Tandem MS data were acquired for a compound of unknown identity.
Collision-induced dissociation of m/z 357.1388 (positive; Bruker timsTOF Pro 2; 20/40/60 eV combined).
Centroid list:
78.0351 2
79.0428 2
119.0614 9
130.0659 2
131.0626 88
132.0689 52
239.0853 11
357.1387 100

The [M+H]+ assignment implies a neutral mass of 357.1388 - 1.0073 = 356.1315 Da.
formula_candidates=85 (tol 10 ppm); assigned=C18H20N4O2S; error=+2.3 ppm; rdbe=11
MS2 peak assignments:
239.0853 C11H15N2O2S+, loss of C7H6N2
132.0689 C8H8N2+, loss of C10H13N2O2S
119.0614 C7H7N2+, loss of C11H14N2O2S
Cleaved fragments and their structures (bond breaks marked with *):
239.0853 *CN1CCc2ccc(S(=O)(=O)N(C)C)cc21
132.0689 *Cc1cnc2ccccn12
119.0614 *c1cnc2ccccn12
What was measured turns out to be CN(C)S(=O)(=O)c1ccc2c(c1)N(Cc1cnc3ccccn13)CC2, i.e. C18H20N4O2S.
